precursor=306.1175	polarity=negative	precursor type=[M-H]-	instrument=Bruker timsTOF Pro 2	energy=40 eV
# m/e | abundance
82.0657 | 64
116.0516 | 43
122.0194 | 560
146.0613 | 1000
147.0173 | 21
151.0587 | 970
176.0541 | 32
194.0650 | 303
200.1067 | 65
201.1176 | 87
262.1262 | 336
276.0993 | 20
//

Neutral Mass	307.1242
Precursor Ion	C16H20NO3S-
Fragments	262.1262 C15H20NOS-; 194.0650 C10H12NOS-; 151.0587 C9H11S-; 146.0613 C9H8NO-; 122.0194 C7H6S-
Neutral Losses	CO2 (carbon dioxide) to 262.1262
Formula	C16H21NO3S
Rdbe	7
Groups	carboxylic acid; amide; thioether; benzene ring; pyrrolidine
Smiles	CCSCc1ccc(C(=O)N2CCC(C)(C(=O)O)C2)cc1
